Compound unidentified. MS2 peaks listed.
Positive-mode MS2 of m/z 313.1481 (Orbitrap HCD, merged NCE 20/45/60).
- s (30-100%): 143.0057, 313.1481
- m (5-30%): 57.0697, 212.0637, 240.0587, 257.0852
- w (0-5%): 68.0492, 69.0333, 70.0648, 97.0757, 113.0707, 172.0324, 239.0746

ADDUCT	[M+H]+
FORMULA	C16H22ClFN2O
SMILES	CC(C)(C)NC(=O)C1CCN(Cc2c(F)cccc2Cl)C1
